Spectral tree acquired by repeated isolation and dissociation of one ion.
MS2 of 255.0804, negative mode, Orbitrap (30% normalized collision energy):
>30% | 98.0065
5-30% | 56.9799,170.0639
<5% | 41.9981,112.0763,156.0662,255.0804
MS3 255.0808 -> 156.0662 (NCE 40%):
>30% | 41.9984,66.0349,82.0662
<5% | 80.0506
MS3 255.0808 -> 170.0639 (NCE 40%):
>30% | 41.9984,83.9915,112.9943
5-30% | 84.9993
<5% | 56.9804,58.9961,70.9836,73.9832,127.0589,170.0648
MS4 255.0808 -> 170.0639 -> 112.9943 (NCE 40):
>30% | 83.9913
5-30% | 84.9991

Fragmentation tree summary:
C11H15N2O3S- -(C4H5NS)-> C7H10NO3-
Adduct: [M-H]-
Neutral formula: C11H16N2O3S
Please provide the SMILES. Cc1ncc(C(=O)NC(CC(C)C)C(=O)O)s1
